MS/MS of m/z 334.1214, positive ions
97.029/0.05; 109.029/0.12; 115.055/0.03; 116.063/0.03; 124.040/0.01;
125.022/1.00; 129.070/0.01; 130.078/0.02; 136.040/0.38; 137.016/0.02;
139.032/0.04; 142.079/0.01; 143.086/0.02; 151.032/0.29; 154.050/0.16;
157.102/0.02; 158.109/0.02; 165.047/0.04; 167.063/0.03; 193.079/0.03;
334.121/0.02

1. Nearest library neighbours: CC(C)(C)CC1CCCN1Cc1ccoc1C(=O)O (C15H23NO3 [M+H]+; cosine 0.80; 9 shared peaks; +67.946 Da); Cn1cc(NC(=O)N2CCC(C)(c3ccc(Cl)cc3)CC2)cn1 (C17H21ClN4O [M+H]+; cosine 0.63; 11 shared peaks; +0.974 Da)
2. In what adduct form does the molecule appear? [M+H]+
3. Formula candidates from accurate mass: C16H19N3O3S (-1.8 ppm), C18H20ClNO3 (+2.9 ppm), C9H16FN9O2S (+2.9 ppm), C16H16F5NO (-3.2 ppm), C19H15N3O3 (+8.4 ppm); 67 CHNOPSFCl formulas within 10 ppm
4. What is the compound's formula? C18H20ClNO3
5. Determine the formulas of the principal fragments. 154.050 C7H8NO3+; 151.032 C9H8Cl+; 136.040 C7H6NO2+
6. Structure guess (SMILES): O=C(O)c1occc1CN1CCC(c2ccc(Cl)cc2)C1(C)C
7. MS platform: Bruker timsTOF Pro 2
8. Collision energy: 40 eV
9. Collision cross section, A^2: 176.2
